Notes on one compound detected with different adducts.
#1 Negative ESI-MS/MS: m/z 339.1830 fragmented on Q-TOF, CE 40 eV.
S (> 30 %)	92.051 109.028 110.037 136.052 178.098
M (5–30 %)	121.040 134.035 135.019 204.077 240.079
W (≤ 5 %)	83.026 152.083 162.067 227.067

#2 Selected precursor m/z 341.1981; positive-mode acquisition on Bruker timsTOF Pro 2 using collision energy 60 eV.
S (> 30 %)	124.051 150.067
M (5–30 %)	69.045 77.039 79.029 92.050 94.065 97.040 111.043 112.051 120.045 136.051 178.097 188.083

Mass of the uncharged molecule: 340.1903 from 339.1830 as [M-H]-, 340.1908 from 341.1981 as [M+H]+.
FORMULA	C19H24N4O2
FRAGMENTS	from the [M-H]- precursor, 204.077 C10H10N3O2-, 178.098 C9H12N3O-, 136.052 C6H6N3O-, 110.037 C4H4N3O-, 92.051 C6H6N-
NAME	N-phenyl-1-[3-(propan-2-yloxy)pyrazin-2-yl]piperidine-4-carboxamide
SMILES	CC(C)Oc1nccnc1N1CCC(C(=O)Nc2ccccc2)CC1
